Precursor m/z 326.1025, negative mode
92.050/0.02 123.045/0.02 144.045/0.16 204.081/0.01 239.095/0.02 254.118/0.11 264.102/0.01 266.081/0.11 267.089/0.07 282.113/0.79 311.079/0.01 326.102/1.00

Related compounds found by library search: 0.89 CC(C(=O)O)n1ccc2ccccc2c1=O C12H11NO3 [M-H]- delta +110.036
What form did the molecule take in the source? [M-H]-
Which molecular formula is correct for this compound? C18H17NO5
Assign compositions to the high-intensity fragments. 282.113 C17H16NO3-; 267.089 C16H13NO3-; 266.081 C16H12NO3-; 254.118 C16H16NO2-; 144.045 C9H6NO-
What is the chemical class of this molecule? Phenylpropanoids and polyketides > Cinnamic acids and derivatives > Cinnamic acid amides
Putative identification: tranilast
Identify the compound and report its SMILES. COc1ccc(C=CC(=O)Nc2ccccc2C(=O)O)cc1OC
Instrument: Orbitrap ID-X
CE: NCE 20
